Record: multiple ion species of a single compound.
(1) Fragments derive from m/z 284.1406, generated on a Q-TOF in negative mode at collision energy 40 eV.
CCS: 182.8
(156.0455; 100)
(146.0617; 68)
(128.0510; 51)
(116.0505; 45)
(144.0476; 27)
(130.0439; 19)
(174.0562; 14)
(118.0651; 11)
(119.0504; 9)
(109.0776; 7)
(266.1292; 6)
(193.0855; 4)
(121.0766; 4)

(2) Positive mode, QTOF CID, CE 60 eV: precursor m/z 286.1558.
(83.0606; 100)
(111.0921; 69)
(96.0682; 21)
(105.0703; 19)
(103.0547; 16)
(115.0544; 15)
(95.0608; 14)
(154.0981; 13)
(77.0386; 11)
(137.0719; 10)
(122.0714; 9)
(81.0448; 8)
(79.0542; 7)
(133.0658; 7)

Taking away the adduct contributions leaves 285.1479 from 284.1406 as [M-H]-; 285.1485 from 286.1558 as [M+H]+.
1. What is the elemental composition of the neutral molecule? C16H19N3O2
2. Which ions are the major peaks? from the [M+H]+ precursor, 111.0921 C6H11N2+, 105.0703 C8H9+, 103.0547 C8H7+, 96.0682 C5H8N2+, 83.0606 C4H7N2+
3. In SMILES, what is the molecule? CCc1cc(C(=O)NC2c3ccccc3CC2O)n(C)n1
